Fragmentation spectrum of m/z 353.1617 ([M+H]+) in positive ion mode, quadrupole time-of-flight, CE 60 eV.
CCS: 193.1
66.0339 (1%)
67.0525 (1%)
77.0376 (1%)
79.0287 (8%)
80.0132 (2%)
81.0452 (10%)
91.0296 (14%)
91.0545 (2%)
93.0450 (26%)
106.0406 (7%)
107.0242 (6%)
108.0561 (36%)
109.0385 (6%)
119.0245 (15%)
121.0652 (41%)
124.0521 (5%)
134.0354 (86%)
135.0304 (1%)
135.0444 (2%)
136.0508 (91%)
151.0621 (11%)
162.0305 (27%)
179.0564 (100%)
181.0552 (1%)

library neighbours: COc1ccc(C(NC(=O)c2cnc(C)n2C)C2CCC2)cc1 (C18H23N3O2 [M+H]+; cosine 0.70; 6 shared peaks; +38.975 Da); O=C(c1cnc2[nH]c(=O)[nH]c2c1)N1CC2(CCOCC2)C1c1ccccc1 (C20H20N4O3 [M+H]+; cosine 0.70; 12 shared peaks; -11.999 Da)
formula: C19H20N4O3
fragments: 179.0564 C7H7N4O2+, 136.0508 C6H6N3O+, 134.0354 C6H4N3O+, 121.0652 C8H9O+, 108.0561 C5H6N3+
rdbe: 12
smiles: C1(NC(=O)c2cnc3[nH]c(=O)[nH]c3c2)(c2ccc(OC)cc2)CCCC1
name: N-[1-(4-methoxyphenyl)cyclopentyl]-2-oxo-1H,2H,3H-imidazo[4,5-b]pyridine-6-carboxamide
